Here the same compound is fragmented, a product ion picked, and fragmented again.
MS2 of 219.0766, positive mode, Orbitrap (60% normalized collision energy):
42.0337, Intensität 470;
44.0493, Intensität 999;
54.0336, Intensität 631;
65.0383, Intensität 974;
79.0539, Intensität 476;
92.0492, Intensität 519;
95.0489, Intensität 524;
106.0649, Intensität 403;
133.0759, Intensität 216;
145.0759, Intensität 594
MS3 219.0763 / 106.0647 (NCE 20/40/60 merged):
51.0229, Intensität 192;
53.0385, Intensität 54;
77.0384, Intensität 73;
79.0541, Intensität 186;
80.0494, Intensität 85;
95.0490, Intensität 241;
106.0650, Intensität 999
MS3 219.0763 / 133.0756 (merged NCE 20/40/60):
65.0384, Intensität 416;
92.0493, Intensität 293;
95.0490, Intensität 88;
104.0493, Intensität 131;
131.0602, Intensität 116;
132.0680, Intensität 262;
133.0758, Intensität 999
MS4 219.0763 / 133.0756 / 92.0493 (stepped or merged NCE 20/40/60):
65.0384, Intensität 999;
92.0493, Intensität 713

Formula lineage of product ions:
C11H11N2O3+, minus C4H3NO3 gives C7H8N+
C11H11N2O3+, minus C3H2O3 gives C8H9N2+, minus C2H3N gives C6H6N+
ADDUCT: [M+H]+
FORMULA: C11H10N2O3
SMILES: CC1=NN(c2ccc(C(=O)O)cc2)C(=O)C1
